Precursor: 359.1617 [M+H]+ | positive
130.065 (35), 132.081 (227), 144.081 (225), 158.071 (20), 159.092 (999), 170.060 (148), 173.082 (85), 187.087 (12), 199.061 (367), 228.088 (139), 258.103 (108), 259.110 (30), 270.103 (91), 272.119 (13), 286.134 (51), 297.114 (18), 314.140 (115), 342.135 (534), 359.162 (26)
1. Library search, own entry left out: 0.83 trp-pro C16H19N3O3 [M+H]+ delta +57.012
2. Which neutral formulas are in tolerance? C22H21F3O (-0.1 ppm), C20H18N6O (+0.6 ppm), C19H31ClS2 (-3.2 ppm), C18H23N4O2P (-4.0 ppm), C15H18F4N6 (+4.2 ppm); 38 CHNOPSFCl formulas within 5 ppm
3. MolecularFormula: C20H18N6O
4. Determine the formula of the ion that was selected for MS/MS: C20H19N6O+
5. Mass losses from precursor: H3N (ammonia) to 342.135, CH3NO (formamide (or NH3 + CO)) to 314.140
6. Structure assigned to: Rhosin
7. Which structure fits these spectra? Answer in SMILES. NC(Cc1c[nH]c2ccccc12)C(=O)NN=Cc1ccc2nccnc2c1
8. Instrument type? Orbitrap ID-X
9. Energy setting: NCE 20
